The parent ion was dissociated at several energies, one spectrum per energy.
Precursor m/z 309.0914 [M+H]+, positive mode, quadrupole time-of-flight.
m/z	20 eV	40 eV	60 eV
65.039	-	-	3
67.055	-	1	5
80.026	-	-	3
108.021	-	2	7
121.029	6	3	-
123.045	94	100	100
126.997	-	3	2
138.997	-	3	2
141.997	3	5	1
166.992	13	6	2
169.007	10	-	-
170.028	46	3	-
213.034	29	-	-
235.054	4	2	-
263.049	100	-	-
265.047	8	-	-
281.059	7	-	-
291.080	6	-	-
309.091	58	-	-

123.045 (C7H7O2+) becomes the base peak at high energy, while 263.049 (C12H11N2O3S+) holds that role at low energy.
Composition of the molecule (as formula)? C14H16N2O4S. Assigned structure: CCOC(=O)c1csc(CNC(=O)c2ccc(CC)o2)n1.
